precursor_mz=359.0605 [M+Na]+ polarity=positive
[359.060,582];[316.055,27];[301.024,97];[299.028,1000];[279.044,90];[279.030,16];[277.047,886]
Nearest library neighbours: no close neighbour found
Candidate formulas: C14H16N4O2S2 (-0.6 ppm), C7H13F4N6O3P (-3.0 ppm), C8H19Cl2FN6OS (+3.2 ppm), C11H18Cl2N6S (+6.6 ppm); 110 CHNOPSFCl formulas within 10 ppm
Molecular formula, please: C14H16N4O2S2
Calculated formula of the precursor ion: C14H16N4NaO2S2+
Major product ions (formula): 301.024 C13H9N4OS2+; 299.028 C13H12N2NaOS2+; 277.047 C13H13N2OS2+
Tentative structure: C(N)(=O)NC(=O)C(C)Sc1ncnc2sc3c(c12)CCCC3
Title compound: (2-{8-thia-4,6-diazatricyclo[7.4.0.0,2,7]trideca-1(9),2,4,6-tetraen-3-ylsulfanyl}propanoyl)urea
MS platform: Bruker timsTOF Pro 2
Energy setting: 20 eV
CCS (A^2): 191.4
